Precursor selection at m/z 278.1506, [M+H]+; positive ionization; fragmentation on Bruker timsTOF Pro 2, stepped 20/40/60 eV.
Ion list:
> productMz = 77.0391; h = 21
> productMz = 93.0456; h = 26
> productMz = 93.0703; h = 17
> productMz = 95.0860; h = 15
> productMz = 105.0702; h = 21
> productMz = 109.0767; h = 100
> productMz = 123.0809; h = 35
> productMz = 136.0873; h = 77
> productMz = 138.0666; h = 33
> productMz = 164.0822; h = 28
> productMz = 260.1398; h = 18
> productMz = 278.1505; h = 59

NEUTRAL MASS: 277.1426
PRECURSOR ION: C14H20N3O3+
FRAGMENTS: 138.0666 C6H8N3O+, 136.0873 C7H10N3+, 123.0809 C8H11O+
FORMULA: C14H19N3O3
RDBE: 7
GROUPS: amide; alcohol; pyrimidine
NAME: N-[(1R,3R)-3-hydroxy-7-oxaspiro[3.5]nonan-1-yl]-6-methylpyrimidine-4-carboxamide
SMILES: c1(C)cc(C(=O)NC2CC(O)C23CCOCC3)ncn1
